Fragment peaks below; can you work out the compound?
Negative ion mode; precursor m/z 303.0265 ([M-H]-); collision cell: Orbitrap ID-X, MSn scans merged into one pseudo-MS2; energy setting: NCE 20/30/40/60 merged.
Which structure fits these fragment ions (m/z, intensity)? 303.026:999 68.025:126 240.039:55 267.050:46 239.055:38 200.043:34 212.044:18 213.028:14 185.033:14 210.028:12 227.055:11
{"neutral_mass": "304.0339", "precursor_ion": "C11H7ClF3N4O-", "fragments": "267.050 C11H6F3N4O-; 240.039 C10H5F3N3O-; 239.055 C10H6F3N4-; 68.025 C2H2N3-", "neutral_losses": "ClH (hydrogen chloride) to 267.050", "formula": "C11H8ClF3N4O", "groups": "amide; benzene ring; trifluoromethyl", "smiles": "O=C(CCl)Nc1cc(C(F)(F)F)ccc1-n1cncn1"}
